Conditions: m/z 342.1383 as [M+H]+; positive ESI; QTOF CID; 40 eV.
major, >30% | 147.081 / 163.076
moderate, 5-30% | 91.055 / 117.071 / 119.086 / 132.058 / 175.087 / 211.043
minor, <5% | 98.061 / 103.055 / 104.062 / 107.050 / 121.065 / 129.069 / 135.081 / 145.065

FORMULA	C16H23NO5S
DIAGNOSTIC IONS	91.055 = benzyl/tropylium
RDBE	6
SMILES	COCC1CN(S(=O)(=O)c2ccc3c(c2)CC(C)(C)O3)CCO1
